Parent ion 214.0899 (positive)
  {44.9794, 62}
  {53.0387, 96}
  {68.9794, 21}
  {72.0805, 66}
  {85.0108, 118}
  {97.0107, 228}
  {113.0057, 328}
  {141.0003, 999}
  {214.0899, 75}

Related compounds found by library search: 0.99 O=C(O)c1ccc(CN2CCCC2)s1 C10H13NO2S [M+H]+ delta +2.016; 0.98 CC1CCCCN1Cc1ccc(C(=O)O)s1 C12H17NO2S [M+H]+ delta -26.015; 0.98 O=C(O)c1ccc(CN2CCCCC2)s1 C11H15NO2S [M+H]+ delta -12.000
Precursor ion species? [M+H]+
Neutral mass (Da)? 213.0823
Q: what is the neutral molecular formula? C10H15NO2S
Key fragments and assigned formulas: 141.0003 C6H5O2S+; 113.0057 C5H5OS+; 97.0107 C5H5S+; 85.0108 C4H5S+; 53.0387 C4H5+
What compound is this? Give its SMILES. CCN(CC)Cc1ccc(C(=O)O)s1
Which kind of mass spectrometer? Orbitrap ID-X
CE: merged NCE 20/30/60
